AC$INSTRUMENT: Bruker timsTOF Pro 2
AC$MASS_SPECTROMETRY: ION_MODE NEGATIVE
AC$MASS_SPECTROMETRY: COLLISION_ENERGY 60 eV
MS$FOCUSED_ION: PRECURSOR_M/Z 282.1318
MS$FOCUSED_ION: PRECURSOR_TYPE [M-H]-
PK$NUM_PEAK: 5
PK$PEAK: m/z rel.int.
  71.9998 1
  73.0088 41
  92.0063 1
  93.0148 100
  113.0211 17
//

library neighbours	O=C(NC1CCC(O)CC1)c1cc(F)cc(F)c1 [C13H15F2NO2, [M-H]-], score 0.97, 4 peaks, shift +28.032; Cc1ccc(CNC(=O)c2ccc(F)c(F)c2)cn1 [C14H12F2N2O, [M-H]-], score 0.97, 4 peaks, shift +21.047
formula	C15H19F2NO2
fragments	113.0211 C6H3F2-, 93.0148 C6H2F-, 73.0088 C6H-
smiles	COC1C(C)C(NC(=O)c2cc(F)cc(F)c2)C1(C)C
